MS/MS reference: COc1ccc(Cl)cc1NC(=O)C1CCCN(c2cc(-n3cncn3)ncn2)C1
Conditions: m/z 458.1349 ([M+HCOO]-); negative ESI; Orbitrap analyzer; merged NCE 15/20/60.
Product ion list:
S, >30%: m/z 140.9978, 167.9848, 187.0727, 412.1294
M, 5-30%: m/z 156.0214, 160.0618, 161.0572, 206.0368
W, <5%: m/z 229.1189
